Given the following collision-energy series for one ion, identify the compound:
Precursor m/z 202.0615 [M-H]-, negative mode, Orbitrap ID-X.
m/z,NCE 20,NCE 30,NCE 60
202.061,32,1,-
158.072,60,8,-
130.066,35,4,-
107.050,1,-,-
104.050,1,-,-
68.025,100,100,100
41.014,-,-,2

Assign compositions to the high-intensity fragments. 158.072 C9H8N3-, 68.025 C2H2N3-
Empirical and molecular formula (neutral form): C10H9N3O2
Top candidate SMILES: O=C(O)c1cccc(Cn2ccnn2)c1
